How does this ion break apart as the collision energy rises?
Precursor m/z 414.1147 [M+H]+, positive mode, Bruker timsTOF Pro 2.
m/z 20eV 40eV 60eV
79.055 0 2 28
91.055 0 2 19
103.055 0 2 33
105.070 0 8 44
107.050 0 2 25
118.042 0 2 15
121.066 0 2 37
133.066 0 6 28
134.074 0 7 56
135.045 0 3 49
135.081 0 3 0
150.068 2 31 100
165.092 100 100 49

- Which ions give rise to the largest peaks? 165.092 C10H13O2+, 135.045 C8H7O2+, 133.066 C9H9O+, 121.066 C8H9O+, 107.050 C7H7O+, 105.070 C8H9+, 103.055 C8H7+, 91.055 C7H7+
- What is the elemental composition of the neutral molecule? C19H24ClNO5S
- Write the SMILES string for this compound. c1cc(OC)c(OC)cc1CCNS(=O)(=O)c1cc(Cl)c(C)cc1OCC
